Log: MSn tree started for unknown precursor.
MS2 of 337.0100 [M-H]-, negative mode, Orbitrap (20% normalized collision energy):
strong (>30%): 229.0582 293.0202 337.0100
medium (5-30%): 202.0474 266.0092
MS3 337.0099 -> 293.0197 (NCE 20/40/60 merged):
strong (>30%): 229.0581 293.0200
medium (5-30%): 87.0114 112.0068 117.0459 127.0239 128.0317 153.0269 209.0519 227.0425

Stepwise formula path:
C14H7F2N2O4S- -(CO2)-> C13H7F2N2O2S-
Which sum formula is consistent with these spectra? C14H8F2N2O4S
Give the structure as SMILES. N#Cc1ccccc1S(=O)(=O)Nc1cc(F)c(F)cc1C(=O)O
